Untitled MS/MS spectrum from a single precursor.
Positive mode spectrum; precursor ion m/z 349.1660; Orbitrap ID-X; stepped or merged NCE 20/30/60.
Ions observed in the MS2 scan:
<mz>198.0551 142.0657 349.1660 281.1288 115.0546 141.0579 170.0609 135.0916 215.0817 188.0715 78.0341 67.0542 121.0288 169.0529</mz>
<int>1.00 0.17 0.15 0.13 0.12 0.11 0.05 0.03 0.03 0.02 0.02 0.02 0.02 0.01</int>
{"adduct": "[M+H]+", "fragments": "281.1288 C17H17N2O2+; 198.0551 C12H8NO2+; 142.0657 C10H8N+", "formula": "C20H20N4O2", "smiles": "O=C(NC1CC(Cn2cccn2)C1)c1ccc(Oc2cccnc2)cc1"}
